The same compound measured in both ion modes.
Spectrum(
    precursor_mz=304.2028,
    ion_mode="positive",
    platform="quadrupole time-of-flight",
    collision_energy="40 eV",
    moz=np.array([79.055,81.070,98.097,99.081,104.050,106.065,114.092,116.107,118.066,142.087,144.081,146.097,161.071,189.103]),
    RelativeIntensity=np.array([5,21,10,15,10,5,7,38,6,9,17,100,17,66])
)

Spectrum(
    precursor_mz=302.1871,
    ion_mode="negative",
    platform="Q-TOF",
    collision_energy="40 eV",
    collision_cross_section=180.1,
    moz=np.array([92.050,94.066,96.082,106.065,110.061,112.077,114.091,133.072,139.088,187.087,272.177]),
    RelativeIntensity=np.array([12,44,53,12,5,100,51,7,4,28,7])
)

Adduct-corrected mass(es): 303.1955 from 304.2028 as [M+H]+, 303.1944 from 302.1871 as [M-H]-.
Formula	C17H25N3O2
Fragments	from the [M-H]- precursor, 187.087 C11H11N2O-; 114.091 C6H12NO-; 112.077 C6H10NO-; 96.082 C6H10N-; 94.066 C6H8N-
Smiles	CC1CCN(C(=O)NC2CCN(c3ccccc3)C2)C1CO
Name	2-(hydroxymethyl)-3-methyl-N-(1-phenylpyrrolidin-3-yl)pyrrolidine-1-carboxamide
